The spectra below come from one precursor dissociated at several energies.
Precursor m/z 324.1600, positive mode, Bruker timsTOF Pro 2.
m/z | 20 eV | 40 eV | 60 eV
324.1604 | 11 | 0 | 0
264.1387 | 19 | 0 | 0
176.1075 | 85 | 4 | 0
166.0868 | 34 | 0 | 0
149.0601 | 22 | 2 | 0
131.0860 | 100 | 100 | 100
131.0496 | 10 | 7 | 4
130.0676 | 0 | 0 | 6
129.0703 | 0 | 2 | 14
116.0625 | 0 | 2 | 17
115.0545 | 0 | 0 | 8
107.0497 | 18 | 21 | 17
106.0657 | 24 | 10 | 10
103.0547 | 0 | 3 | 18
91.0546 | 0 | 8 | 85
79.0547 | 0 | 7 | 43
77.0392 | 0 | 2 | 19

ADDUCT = [M+H]+
FRAGMENTS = 264.1387 C18H18NO+; 176.1075 C11H14NO+; 166.0868 C9H12NO2+; 149.0601 C9H9O2+; 131.0860 C10H11+; 129.0703 C10H9+; 116.0625 C9H8+; 106.0657 C7H8N+
FORMULA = C20H21NO3
SMILES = O=C(O)CC(NC(=O)C1CCCc2ccccc21)c1ccccc1
NAME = 3-phenyl-3-[(1,2,3,4-tetrahydronaphthalen-1-yl)formamido]propanoic acid
